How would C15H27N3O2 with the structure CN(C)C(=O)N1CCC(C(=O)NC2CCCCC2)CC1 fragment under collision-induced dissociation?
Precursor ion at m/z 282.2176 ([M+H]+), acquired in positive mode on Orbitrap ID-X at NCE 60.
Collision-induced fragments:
55.054 37 [C4H7+] / 56.049 14 [C3H6N+] / 67.054 20 [C5H7+] / 68.049 3 [C4H6N+] / 69.070 26 [C5H9+] / 72.044 65 [C3H6NO+] / 83.085 32 [C6H11+] / 84.080 60 [C5H10N+] / 94.065 10 [C6H8N+] / 110.060 6 [C6H8NO+] / 112.075 100 [C6H10NO+]
